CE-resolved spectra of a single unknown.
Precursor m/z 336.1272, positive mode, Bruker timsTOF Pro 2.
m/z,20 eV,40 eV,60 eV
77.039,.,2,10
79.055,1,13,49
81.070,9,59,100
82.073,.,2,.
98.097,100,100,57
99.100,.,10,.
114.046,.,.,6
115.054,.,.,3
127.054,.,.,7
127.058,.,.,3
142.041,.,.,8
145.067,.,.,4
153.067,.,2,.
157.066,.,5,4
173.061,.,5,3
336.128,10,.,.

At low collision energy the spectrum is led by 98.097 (C6H12N+); at high energy, 81.070 (C6H9+) takes over.
{"adduct": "[M+H]+", "fragments": "98.097 C6H12N+, 81.070 C6H9+, 79.055 C6H7+, 77.039 C6H5+", "formula": "C17H21NO4S", "smiles": "C1CCCC(O)C1NS(=O)(=O)c1ccc(OC)c2ccccc12"}
